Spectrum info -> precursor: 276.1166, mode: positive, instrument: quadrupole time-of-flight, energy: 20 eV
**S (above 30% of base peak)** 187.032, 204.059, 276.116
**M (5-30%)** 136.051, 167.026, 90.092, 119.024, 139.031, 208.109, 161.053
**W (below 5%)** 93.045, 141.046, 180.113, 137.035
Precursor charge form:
[M+H]+
Neutral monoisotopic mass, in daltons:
275.1081
What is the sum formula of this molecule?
C11H15F2N3O3
Give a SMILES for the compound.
CC(C)(CO)NC(=O)Nc1ccc(OC(F)F)nc1
